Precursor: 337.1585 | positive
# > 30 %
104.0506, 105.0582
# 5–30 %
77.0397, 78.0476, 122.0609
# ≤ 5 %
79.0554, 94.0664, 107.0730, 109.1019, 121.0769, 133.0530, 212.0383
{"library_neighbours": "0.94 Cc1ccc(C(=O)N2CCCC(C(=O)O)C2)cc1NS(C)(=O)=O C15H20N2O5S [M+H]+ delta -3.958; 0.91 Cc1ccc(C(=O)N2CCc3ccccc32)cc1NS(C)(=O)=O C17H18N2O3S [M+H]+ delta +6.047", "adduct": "[M+H]+", "neutral_mass": "336.1508", "candidate_formulas": "C17H24N2O3S (+1.4 ppm), C14H22F6O2 (-3.5 ppm), C13H23F2N4O2P (-4.3 ppm); 49 CHNOPSFCl formulas within 10 ppm", "formula": "C17H24N2O3S", "smiles": "C1CCCCC12CC2NC(=O)c1ccc(C)c(NS(C)(=O)=O)c1", "instrument": "Bruker timsTOF Pro 2", "collision_energy": "60 eV", "ccs": "184.0"}
